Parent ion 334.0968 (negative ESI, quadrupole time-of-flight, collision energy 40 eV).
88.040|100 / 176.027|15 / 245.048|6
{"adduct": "[M-H]-", "candidate_formulas": "C16H18ClN3O3 (+1.2 ppm), C8H22ClN5O5S (+3.2 ppm), C10H19F2NO9 (+3.8 ppm), C9H23ClFN5OS2 (+7.2 ppm), C10H16F2N7O2P (-9.1 ppm); 72 CHNOPSFCl formulas within 10 ppm", "formula": "C16H18ClN3O3", "fragments": "245.048 C13H10ClN2O-; 176.027 C10H7ClN-; 88.040 C3H6NO2-", "rdbe": "9", "smiles": "Cc1nn(-c2ccc(Cl)cc2)c(C)c1CC(=O)N(C)CC(=O)O"}
